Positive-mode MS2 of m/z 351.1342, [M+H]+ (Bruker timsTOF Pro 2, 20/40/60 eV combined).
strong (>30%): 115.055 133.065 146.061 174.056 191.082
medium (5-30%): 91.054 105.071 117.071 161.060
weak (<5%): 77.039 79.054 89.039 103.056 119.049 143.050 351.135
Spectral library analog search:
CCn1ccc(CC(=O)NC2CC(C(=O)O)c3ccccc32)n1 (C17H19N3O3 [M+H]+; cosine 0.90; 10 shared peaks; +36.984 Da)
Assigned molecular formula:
C20H18N2O4
Which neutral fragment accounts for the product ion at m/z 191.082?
C10H8O2
Structure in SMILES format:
O=C(CN1Cc2ccccc2C1=O)NC1CC(C(=O)O)c2ccccc21
